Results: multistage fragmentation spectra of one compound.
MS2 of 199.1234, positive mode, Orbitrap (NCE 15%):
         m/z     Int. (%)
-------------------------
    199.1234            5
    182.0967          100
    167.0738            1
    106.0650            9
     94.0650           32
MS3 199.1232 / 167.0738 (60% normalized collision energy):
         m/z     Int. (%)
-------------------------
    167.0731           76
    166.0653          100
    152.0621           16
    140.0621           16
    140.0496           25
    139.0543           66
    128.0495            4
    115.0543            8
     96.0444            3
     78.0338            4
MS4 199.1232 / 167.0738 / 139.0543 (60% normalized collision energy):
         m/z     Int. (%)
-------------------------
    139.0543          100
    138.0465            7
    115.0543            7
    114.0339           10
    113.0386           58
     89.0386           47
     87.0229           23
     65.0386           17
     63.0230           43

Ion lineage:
C13H15N2+, minus CH6N gives C12H9N+, minus CH2N gives C11H7+
{"adduct": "[M+H]+", "formula": "C13H14N2", "class": "Organic nitrogen compounds > Organonitrogen compounds > Amines", "smiles": "NC(Cc1ccccn1)c1ccccc1", "name": "Lanicemine"}
